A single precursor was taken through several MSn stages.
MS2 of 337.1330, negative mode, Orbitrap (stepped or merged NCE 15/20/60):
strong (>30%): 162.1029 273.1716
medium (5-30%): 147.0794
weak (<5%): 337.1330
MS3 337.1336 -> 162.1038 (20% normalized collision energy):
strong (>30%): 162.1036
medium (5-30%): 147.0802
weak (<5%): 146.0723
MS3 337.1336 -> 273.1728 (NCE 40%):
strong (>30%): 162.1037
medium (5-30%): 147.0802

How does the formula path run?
C15H21N4O3S- -(C6H9NO3S)-> C9H12N3-
C15H21N4O3S- -(O2S)-> C15H21N4O-
ADDUCT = [M-H]-
FORMULA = C15H22N4O3S
SMILES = Cc1cc2c(cc1NC(=O)NC1CCCC1)N(C)S(=O)(=O)N2C
